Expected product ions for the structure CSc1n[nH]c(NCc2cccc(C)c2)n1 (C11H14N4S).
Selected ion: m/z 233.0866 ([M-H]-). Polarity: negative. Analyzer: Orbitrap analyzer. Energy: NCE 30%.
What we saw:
m/z (Th)	intensity	Annotation
233.086	11	C11H13N4S-
218.063	22	C10H10N4S-
128.016	100	C3H4N4S-
112.992	62	C2HN4S-
57.975	52
